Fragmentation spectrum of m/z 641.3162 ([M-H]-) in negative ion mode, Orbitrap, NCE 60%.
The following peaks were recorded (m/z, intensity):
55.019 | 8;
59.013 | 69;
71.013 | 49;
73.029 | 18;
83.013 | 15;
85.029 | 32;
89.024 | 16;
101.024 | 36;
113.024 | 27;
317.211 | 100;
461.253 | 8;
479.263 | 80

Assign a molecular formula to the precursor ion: C32H49O13-
Peak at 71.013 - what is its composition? C3H3O2-
Q: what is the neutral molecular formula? C32H50O13
Annotated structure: C=C1CC23CCC4C(C)(C(=O)O)CCCC4(C)C2CCC1(OC1OC(CO)C(O)C(O)C1OC1OC(CO)C(O)C(O)C1O)C3
What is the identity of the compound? Steviolbioside
Family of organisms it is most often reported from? Asteraceae
